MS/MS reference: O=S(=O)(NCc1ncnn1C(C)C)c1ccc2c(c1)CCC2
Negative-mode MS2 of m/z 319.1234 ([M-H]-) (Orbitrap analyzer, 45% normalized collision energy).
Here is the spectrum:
# ProductMz	height %
41.0141	3
63.9621	3
68.0250	12
83.0611	100
181.0330	12
196.0440	65
277.0774	3
319.1262	3
